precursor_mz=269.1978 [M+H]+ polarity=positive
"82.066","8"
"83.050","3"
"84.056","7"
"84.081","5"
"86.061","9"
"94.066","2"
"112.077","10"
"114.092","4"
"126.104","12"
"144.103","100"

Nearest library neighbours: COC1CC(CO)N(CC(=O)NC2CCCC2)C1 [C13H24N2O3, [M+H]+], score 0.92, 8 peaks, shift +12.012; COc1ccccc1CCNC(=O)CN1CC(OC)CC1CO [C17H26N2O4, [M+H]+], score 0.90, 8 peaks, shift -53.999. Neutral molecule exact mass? 268.1899. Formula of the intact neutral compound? C13H24N4O2. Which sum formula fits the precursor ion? C13H25N4O2+. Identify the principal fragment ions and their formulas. 144.103 C7H14NO2+, 126.104 C6H12N3+, 112.077 C6H10NO+, 86.061 C4H8NO+, 82.066 C5H8N+. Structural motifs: alcohol, methoxy, tertiary amine, pyrrolidine. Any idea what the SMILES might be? CCCn1c(C)nnc1CN1CC(OC)CC1CO. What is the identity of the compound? [(2S,4S)-4-methoxy-1-[(5-methyl-4-propyl-4H-1,2,4-triazol-3-yl)methyl]pyrrolidin-2-yl]methanol. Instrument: Bruker timsTOF Pro 2. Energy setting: 40 eV. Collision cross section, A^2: 162.0.
